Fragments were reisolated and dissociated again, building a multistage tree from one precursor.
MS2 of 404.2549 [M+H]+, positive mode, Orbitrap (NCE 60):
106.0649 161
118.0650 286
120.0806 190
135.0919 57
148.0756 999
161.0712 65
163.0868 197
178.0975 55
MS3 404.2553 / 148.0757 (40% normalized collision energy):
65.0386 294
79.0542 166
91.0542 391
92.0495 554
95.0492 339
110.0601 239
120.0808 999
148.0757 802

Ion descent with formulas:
C22H34N3O4+, minus C13H24N2O3 gives C9H10NO+
Identify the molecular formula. C22H33N3O4. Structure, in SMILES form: O=C(CCc1ccc(CNC(C(=O)OC2CCCC2)C2CCCCC2)cn1)NO. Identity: HDAC-IN-3.
